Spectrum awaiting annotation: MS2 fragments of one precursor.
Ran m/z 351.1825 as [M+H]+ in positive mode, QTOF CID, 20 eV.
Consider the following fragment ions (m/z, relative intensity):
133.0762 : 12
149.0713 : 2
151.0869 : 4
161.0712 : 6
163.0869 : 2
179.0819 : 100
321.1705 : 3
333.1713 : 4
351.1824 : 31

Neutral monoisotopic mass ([M+H]+): 351.1825 - 1.0073 = 350.1752 Da
At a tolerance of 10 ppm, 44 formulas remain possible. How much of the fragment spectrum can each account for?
C17H23FN4O3 -0.6 ppm, 95%
C18H27N2O3P -2.0 ppm, 95%
C19H27ClN2O2 -2.5 ppm, 95%
C20H22N4O2 +2.7 ppm, 98%
C10H20F2N10O2 +3.8 ppm, 96%
C20H22N4O2 accounts for the largest share of fragment intensity and is selected (+2.7 ppm, RDBE 12).
Top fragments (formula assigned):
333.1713 C20H21N4O+, loss of water (H2O)
321.1705 C19H21N4O+, loss of formaldehyde (CH2O)
179.0819 C9H11N2O2+, loss of C11H12N2
161.0712 C9H9N2O+, loss of C11H14N2O
151.0869 C8H11N2O+, loss of C12H12N2O
133.0762 C8H9N2+, loss of C12H14N2O2
Which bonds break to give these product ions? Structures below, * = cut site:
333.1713 *CCC(CC*)c1n[nH]cc1C(=O)N1CC(C#N)C(c2ccccc2)C1
179.0819 *C(=O)c1c[nH]nc1C1CCOCC1
151.0869 *c1c[nH]nc1C1CCOCC1
What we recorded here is (3S,4R)-1-[3-(oxan-4-yl)-1H-pyrazole-4-carbonyl]-4-phenylpyrrolidine-3-carbonitrile, with formula C20H22N4O2 and SMILES N#CC1CN(C(=O)c2c[nH]nc2C2CCOCC2)CC1c1ccccc1.
